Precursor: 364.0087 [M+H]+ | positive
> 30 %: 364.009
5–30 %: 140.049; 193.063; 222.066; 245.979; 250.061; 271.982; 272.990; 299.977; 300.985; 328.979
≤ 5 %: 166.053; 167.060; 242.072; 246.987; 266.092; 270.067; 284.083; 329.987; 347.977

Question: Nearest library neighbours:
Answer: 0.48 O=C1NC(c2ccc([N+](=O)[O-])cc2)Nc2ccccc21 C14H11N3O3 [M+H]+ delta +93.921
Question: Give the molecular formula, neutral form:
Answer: C15H11BrFN3O2
Question: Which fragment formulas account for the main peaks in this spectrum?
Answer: 328.979 C14H8BrN3O2+, 299.977 C13H7BrN3O+, 266.092 C15H12N3O2+, 250.061 C14H8N3O2+
Question: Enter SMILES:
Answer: COc1cc2c(Nc3ccc(Br)cc3F)ncnc2cc1O
Question: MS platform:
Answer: Orbitrap ID-X, MSn scans merged into one pseudo-MS2
Question: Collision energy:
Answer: merged NCE 20/40/60
